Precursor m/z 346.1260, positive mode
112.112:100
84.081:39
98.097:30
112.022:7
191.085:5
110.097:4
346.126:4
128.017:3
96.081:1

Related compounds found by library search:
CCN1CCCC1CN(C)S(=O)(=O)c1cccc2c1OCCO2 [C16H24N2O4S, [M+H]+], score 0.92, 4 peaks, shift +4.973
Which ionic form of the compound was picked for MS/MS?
[M+H]+
Formula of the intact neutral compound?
C14H23N3O3S2
Annotated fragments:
191.085 C7H15N2O2S+; 112.112 C7H14N+; 112.022 C5H6NS+; 110.097 C7H12N+; 98.097 C6H12N+; 84.081 C5H10N+
Top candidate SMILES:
CCN1CCCC1CNS(=O)(=O)c1ccc(CNC(C)=O)s1
MS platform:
Bruker timsTOF Pro 2
Which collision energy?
40 eV
CCS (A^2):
177.5
